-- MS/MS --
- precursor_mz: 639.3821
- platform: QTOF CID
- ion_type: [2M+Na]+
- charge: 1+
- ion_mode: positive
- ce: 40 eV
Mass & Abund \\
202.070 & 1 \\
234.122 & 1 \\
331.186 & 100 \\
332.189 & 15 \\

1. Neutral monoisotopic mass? 308.1961
2. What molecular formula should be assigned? C14H24N6O2
3. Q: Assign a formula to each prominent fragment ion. 331.186 C14H24N6NaO2+
4. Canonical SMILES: CCC1CN(C(=O)NCc2nnnn2CC2CC2)CCCO1
5. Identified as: N-{[1-(cyclopropylmethyl)-1H-1,2,3,4-tetrazol-5-yl]methyl}-2-ethyl-1,4-oxazepane-4-carboxamide
